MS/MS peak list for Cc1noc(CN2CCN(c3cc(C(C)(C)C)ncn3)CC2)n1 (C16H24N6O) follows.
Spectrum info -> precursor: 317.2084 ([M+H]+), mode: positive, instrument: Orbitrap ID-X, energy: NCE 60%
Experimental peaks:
No.;mz;INTENSITY
1;82.0647;0.12
2;137.1064;0.08
3;163.1101;0.21
4;164.1178;0.17
5;178.1337;1.00
6;189.1260;0.09
7;204.1495;0.41
8;233.1766;0.17
